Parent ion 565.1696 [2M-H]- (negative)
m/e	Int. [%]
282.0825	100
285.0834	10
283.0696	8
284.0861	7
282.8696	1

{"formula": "C13H17NO4S", "instrument": "Bruker timsTOF Pro 2", "collision_energy": "20 eV", "ccs": "247.3"}
